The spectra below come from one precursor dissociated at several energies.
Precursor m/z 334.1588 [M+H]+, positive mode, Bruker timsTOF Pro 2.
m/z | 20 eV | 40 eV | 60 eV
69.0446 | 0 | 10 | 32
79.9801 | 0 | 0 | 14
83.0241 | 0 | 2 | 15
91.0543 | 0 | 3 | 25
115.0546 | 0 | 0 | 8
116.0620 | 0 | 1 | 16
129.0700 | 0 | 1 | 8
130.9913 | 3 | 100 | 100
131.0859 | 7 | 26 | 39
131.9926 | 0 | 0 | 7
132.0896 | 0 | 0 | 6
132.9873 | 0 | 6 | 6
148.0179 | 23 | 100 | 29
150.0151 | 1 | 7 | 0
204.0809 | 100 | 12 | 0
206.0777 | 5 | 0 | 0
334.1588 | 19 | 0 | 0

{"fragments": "131.0859 C10H11+, 130.9913 C3H3N2O2S+, 116.0620 C9H8+, 91.0543 C7H7+, 79.9801 H2NO2S+, 69.0446 C3H5N2+", "formula": "C17H23N3O2S", "smiles": "Cc1ccc2c(c1)CCC2NS(=O)(=O)c1cnn(CC(C)C)c1", "name": "N-(5-methyl-2,3-dihydro-1H-inden-1-yl)-1-(2-methylpropyl)-1H-pyrazole-4-sulfonamide"}
